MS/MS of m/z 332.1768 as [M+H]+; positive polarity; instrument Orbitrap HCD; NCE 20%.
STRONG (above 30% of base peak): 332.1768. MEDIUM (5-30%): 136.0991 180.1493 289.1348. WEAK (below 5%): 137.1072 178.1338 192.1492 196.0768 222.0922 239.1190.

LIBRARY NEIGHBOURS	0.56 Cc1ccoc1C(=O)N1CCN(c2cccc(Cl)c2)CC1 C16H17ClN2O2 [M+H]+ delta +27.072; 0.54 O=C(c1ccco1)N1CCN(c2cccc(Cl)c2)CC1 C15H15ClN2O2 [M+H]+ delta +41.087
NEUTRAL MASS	331.1696
FORMULA	C18H22FN3O2
FRAGMENTS	289.1348 C16H18FN2O2+; 180.1493 C10H18N3+; 136.0991 C8H12N2+
SMILES	N#CC1CCC(N2CCN(C(=O)COc3ccc(F)cc3)CC2)C1
